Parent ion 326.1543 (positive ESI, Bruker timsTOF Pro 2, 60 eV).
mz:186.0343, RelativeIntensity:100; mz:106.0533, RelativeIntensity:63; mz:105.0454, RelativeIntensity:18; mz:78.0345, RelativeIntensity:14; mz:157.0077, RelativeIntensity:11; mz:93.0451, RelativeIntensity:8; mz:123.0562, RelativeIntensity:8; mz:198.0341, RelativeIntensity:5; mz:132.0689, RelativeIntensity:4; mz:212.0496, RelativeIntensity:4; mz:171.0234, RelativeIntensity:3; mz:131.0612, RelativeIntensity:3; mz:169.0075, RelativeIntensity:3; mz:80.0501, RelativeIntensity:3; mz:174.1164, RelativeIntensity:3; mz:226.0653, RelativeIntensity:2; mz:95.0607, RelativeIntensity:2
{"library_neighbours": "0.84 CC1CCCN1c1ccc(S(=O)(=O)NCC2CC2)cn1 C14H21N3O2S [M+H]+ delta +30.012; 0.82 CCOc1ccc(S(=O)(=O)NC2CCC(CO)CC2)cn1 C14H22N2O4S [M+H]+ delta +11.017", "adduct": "[M+H]+", "formula": "C15H23N3O3S", "precursor_ion": "C15H24N3O3S+", "fragments": "212.0496 C8H10N3O2S+; 157.0077 C5H5N2O2S+; 132.0689 C8H8N2+; 131.0612 C8H7N2+; 106.0533 C6H6N2+; 105.0454 C6H5N2+; 93.0451 C5H5N2+; 78.0345 C5H4N+", "name": "N-(cyclopropylmethyl)-6-(4-hydroxy-4-methylpiperidin-1-yl)pyridine-3-sulfonamide", "smiles": "O=S(=O)(NCC1CC1)c1ccc(N2CCC(C)(O)CC2)nc1"}
